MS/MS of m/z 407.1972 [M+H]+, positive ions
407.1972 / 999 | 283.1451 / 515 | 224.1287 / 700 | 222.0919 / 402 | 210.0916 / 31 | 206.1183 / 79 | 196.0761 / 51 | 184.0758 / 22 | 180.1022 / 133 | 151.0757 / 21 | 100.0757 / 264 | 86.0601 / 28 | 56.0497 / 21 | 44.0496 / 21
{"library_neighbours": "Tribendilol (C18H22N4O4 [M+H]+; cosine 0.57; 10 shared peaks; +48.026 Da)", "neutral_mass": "406.1893", "candidate_formulas": "C24H26N2O4 (+1.6 ppm), C22H31FN2S2 (-3.3 ppm), C15H32ClFN2O7 (+4.2 ppm), C19H35ClN2OS2 (+4.9 ppm); 54 CHNOPSFCl formulas within 5 ppm", "formula": "C24H26N2O4", "rdbe": "13", "class": "Indoles and derivatives / Carbazoles", "name": "carvedilol", "smiles": "COc1ccccc1OCCNCC(O)COc1cccc2[nH]c3ccccc3c12", "instrument": "Orbitrap ID-X", "collision_energy": "NCE 20"}
